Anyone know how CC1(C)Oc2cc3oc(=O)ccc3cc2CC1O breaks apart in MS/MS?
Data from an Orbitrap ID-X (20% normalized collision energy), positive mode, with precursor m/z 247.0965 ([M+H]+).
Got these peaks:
strong (>30%): 247.0969
medium (5-30%): 168.9910 187.0016 229.0863
weak (<5%): 159.0064 [C9H3O3+]
